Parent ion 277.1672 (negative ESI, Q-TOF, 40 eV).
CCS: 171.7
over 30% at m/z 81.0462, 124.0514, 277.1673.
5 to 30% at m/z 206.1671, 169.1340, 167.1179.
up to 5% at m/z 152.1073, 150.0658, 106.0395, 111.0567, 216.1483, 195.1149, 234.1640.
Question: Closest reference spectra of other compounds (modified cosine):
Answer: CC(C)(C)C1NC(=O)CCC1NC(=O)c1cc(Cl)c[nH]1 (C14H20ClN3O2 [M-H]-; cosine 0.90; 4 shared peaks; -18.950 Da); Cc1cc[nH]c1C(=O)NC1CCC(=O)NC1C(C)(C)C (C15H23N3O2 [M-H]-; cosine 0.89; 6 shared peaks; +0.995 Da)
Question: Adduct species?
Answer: [M-H]-
Question: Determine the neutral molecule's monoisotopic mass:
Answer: 278.1743
Question: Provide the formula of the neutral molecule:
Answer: C14H22N4O2
Question: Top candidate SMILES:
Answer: C1CC(=O)NC(C(C)(C)C)C1NC(=O)c1n[nH]cc1C
Question: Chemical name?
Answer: N-[(2S,3R)-2-tert-butyl-6-oxopiperidin-3-yl]-4-methyl-1H-pyrazole-3-carboxamide
